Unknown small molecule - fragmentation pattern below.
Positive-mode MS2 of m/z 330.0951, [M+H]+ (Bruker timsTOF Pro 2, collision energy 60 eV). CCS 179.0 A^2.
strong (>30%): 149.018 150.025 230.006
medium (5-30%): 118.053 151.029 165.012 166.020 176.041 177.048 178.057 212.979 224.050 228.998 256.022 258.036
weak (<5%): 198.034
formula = C13H19N3O3S2
groups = alcohol; sulfonamide; thioether; benzene ring; imidazole
smiles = n1c(SCC(C)(C)O)n(CC)c2ccc(S(N)(=O)=O)cc12
name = 1-ethyl-2-[(2-hydroxy-2-methylpropyl)sulfanyl]-1H-1,3-benzodiazole-5-sulfonamide
